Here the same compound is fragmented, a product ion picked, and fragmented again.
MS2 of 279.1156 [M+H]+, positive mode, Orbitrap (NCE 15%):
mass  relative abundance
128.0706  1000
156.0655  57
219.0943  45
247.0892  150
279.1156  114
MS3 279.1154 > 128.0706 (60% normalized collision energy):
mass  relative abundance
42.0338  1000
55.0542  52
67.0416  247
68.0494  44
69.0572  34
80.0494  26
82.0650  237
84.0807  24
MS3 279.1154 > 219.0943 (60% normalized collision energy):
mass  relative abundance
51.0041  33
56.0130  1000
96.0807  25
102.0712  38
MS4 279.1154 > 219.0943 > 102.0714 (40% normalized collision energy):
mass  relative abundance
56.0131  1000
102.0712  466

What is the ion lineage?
C11H17F2N2O4+ -(C5H7F2NO2)-> C6H10NO2+
C11H17F2N2O4+ -(C2H4O2)-> C9H13F2N2O2+ -(C4H4FNO2)-> C5H9FN+
1. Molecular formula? C11H16F2N2O4
2. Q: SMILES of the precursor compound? COC(=O)N1CCCC1C(=O)N1CC(OC(F)F)C1
